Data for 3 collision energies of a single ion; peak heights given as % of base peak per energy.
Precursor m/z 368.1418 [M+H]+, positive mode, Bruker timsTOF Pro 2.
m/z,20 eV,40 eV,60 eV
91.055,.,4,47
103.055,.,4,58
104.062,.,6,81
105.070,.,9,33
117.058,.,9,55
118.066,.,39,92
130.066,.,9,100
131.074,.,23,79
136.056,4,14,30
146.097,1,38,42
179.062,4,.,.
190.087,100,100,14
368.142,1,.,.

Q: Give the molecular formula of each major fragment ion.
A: 146.097 C10H12N+, 136.056 C8H7FN+
Q: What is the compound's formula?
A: C20H18FN3O3
Q: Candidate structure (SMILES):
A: C(=O)(NC(C)c1cccc(N2CCOC2=O)c1)c1cc2cc(F)ccc2[nH]1
